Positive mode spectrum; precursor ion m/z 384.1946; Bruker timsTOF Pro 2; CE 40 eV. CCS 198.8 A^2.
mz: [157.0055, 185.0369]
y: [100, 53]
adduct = [M+H]+
candidate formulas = C12H30N7O3PS (+1.2 ppm), C20H30ClNO4 (+2.6 ppm), C14H31ClN5O3P (+5.3 ppm), C21H25N3O4 (+7.4 ppm); 65 CHNOPSFCl formulas within 10 ppm
formula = C20H30ClNO4
groups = tertiary amine; benzene ring; morpholine; aryl chloride
smiles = c1(CN2CCOC3(CCOCC3)C2)cc(Cl)c(OCCC)c(OCC)c1
